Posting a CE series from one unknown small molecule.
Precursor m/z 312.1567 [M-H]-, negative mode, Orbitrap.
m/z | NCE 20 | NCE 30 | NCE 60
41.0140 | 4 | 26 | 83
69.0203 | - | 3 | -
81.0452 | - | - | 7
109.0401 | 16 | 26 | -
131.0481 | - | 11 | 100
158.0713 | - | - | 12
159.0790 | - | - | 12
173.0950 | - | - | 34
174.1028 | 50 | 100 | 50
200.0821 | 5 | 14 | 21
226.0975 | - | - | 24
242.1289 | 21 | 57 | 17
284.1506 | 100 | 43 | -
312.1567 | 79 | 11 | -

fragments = 242.1289 C14H16N3O-, 226.0975 C13H12N3O-, 200.0821 C11H10N3O-, 174.1028 C10H12N3-, 173.0950 C10H11N3-, 159.0790 C9H9N3-, 158.0713 C9H8N3-, 131.0481 C7H5N3-
formula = C15H19N7O
smiles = CC(C)c1nc2ccc(NC(=O)CCCn3cnnn3)cc2[nH]1
